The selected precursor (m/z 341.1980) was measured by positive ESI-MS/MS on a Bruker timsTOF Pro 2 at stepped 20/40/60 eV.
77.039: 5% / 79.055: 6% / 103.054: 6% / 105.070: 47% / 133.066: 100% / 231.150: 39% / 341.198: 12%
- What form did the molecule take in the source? [M+H]+
- Which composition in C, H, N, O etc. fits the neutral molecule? C19H24N4O2
- Formula, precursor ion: C19H25N4O2+
- Main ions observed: 231.150 C14H19N2O+, 133.066 C9H9O+, 105.070 C8H9+, 103.054 C8H7+, 77.039 C6H5+
- Best-matching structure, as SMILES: Cc1cccc(C(=O)N2CCN(Cc3noc(C4CC4)n3)CC2)c1C
